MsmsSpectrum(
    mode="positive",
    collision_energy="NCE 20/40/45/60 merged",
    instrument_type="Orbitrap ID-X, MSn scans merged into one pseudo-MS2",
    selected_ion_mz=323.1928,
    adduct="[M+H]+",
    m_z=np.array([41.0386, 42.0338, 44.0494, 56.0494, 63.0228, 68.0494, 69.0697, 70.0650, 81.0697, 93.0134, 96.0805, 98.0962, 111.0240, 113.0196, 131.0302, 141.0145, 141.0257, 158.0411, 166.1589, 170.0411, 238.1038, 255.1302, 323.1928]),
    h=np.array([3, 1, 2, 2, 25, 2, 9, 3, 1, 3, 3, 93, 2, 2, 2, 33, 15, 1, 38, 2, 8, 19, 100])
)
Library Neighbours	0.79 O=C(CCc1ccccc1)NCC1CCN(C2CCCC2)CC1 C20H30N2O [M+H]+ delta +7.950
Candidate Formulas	C18H24F2N2O (-0.5 ppm), C20H28ClF (-2.6 ppm), C15H31ClN2OS (+3.0 ppm), C13H24F6N2 (+3.6 ppm), C15H25F3N2O2 (-4.0 ppm); 12 CHNOPSFCl formulas within 5 ppm
Formula	C18H24F2N2O
Fragments	166.1589 C11H20N+, 141.0145 C7H3F2O+, 98.0962 C6H12N+
Smiles	O=C(NCC1CCN(C2CCCC2)CC1)c1c(F)cccc1F
